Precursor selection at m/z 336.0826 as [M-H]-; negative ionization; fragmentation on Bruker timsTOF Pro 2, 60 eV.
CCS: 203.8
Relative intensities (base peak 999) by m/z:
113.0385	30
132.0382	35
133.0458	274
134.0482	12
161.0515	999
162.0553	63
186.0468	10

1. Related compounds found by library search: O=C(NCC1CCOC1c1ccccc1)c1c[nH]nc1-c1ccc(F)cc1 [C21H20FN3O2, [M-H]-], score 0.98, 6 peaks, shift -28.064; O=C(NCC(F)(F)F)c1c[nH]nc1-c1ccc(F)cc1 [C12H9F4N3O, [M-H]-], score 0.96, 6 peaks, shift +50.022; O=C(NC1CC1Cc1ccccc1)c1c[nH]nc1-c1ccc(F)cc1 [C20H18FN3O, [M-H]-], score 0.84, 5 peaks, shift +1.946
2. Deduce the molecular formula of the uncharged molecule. C15H16FN3O3S
3. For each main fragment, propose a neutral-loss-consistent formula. 161.0515 C9H6FN2-
4. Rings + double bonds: 9
5. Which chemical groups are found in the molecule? amide, sulfone, benzene ring, pyrazole, aryl fluoride
6. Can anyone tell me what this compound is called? N-[(1,1-dioxo-1lambda6-thiolan-3-yl)methyl]-3-(4-fluorophenyl)-1H-pyrazole-4-carboxamide
7. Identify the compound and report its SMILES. C1(CNC(=O)c2c[nH]nc2-c2ccc(F)cc2)CCS(=O)(=O)C1
